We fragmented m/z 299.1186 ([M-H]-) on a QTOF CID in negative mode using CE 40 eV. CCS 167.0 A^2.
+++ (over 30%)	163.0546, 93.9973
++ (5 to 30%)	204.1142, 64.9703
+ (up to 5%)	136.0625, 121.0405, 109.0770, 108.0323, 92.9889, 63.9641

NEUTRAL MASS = 300.1256
PRECURSOR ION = C12H19N4O3S-
FRAGMENTS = 204.1142 C11H14N3O-; 163.0546 C5H11N2O2S-; 93.9973 CH4NO2S-
FORMULA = C12H20N4O3S
RDBE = 5
GROUPS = amide, sulfonamide, pyrrolidine, pyrazole
SMILES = CNS(=O)(=O)C1CCN(C(=O)c2cn[nH]c2C(C)C)C1
